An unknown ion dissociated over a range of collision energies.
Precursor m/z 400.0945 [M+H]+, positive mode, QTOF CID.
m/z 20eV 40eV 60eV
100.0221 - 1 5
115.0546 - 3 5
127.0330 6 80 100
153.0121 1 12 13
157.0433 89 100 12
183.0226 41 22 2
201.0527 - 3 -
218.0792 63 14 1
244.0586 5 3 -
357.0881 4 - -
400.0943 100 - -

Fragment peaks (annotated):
218.0792 C10H11F3NO+; 157.0433 C6H9N2OS+; 153.0121 C6H5N2OS+
Give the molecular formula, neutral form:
C17H16F3N3O3S
Compound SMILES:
O=C(Nc1nc2c(s1)COCC2)NC1(c2cccc(OC(F)(F)F)c2)CC1
